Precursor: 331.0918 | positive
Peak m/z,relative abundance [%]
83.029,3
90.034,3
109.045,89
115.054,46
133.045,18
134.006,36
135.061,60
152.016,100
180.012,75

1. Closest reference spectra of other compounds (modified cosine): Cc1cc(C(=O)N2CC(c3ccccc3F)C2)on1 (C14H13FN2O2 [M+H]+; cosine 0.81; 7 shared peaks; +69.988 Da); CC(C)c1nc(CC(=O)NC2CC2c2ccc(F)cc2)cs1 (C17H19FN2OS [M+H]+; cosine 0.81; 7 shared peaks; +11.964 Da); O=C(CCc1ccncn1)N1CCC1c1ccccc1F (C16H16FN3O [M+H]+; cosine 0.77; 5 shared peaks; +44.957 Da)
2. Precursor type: [M+H]+
3. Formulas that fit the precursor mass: C17H15FN2O2S (+2.1 ppm), C10H19ClN2O8 (+4.6 ppm), C17H18N2OS2 (-4.6 ppm); 39 CHNOPSFCl formulas within 5 ppm
4. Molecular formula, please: C17H15FN2O2S
5. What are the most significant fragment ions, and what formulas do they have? 135.061 C9H8F+; 134.006 C7H4NS+; 133.045 C9H6F+; 115.054 C9H7+; 109.045 C7H6F+
6. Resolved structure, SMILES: O=C(NCC(CO)c1ccc(F)cc1)c1nsc2ccccc12
7. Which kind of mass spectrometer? Orbitrap ID-X
8. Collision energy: NCE 60
